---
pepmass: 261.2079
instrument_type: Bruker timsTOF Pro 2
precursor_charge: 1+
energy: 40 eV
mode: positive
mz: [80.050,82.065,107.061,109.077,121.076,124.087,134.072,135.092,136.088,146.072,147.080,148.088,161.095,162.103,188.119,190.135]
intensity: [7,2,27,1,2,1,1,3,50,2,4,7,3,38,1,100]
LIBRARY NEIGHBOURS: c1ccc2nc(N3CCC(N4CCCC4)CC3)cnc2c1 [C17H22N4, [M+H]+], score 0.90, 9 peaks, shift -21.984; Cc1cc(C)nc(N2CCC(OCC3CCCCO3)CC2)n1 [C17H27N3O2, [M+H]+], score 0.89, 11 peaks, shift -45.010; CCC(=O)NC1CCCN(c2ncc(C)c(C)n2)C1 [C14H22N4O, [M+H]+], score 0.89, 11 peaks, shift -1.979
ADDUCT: [M+H]+
NEUTRAL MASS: 260.2001
CANDIDATE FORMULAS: C15H24N4 (+2.0 ppm), C12H25FN4O (-2.4 ppm), C14H28O4 (+7.2 ppm); 4 CHNOPSFCl formulas within 10 ppm
FORMULA: C15H24N4
PRECURSOR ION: C15H25N4+
FRAGMENTS: 190.135 C11H16N3+; 162.103 C9H12N3+; 136.088 C7H10N3+
SMILES: Cc1cnc(C)c(N2CCCC(N3CCCC3)C2)n1
